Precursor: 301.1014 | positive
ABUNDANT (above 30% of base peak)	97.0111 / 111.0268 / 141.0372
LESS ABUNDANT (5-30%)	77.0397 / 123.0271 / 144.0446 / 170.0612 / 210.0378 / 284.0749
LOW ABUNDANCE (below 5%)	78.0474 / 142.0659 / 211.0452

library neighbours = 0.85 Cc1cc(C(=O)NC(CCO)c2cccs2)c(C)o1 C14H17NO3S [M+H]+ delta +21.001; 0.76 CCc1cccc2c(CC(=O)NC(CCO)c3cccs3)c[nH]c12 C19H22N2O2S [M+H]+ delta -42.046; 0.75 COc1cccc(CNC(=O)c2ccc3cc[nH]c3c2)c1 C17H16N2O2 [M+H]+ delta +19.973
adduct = [M+H]+
candidate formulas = C10H22Cl2N4S (-0.3 ppm), C16H16N2O2S (+2.9 ppm), C21H13FO (-3.1 ppm), C13H15ClF2N4 (-4.0 ppm), C12H22ClFO3S (-7.0 ppm); 48 CHNOPSFCl formulas within 10 ppm
formula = C16H16N2O2S
smiles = O=C(NC(CCO)c1cccs1)c1cccc2cc[nH]c12
name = N-[3-hydroxy-1-(thiophen-2-yl)propyl]-1H-indole-7-carboxamide
instrument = Bruker timsTOF Pro 2
collision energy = stepped 20/40/60 eV
ccs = 166.0
